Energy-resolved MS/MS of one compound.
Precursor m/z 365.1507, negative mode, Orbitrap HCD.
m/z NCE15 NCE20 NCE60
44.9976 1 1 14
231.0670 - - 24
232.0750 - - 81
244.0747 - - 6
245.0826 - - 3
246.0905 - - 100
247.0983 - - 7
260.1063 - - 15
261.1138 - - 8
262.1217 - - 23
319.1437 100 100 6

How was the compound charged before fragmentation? [M+HCOO]-. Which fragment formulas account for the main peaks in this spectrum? 319.1437 C20H19N2O2-. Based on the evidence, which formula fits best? C20H20N2O2. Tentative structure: COc1cccc(-c2[nH]c3ccccc3c2C2CCC(=O)N2C)c1.
